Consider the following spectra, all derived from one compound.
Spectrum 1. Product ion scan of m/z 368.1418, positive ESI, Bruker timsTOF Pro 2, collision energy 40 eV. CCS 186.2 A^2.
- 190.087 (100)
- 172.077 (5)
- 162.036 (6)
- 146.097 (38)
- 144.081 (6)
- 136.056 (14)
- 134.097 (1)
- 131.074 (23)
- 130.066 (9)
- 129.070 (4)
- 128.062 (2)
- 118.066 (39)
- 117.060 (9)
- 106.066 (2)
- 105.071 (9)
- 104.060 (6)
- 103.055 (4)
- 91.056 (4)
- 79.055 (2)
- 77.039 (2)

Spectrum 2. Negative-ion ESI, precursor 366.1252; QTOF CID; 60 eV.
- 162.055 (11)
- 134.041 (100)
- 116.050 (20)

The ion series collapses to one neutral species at 367.1345 from 368.1418 as [M+H]+, 367.1325 from 366.1252 as [M-H]-.
1. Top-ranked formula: C20H18FN3O3
2. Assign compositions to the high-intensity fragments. from the [M+H]+ precursor, 162.036 C9H5FNO+; 136.056 C8H7FN+; 129.070 C10H9+
3. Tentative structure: CC(NC(=O)c1cc2cc(F)ccc2[nH]1)c1cccc(N2CCOC2=O)c1
